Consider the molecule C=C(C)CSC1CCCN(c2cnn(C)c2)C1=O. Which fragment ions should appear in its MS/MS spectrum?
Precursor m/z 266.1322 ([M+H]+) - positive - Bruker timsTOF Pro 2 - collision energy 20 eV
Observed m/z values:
150.104:0.02 (C8H12N3+); 178.098:0.02 (C9H12N3O+); 179.106:0.09 (C9H13N3O+); 182.076:0.15 (C8H12N3S+); 210.071:1.00 (C9H12N3OS+);
266.133:0.19 (C13H20N3OS+)
